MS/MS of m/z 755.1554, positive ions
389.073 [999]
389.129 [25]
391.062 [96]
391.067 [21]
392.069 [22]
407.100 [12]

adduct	[2M+Na]+
formula	C15H18N4O3S2
rdbe	9
instrument	Bruker timsTOF Pro 2
collision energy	20 eV
ccs	274.2
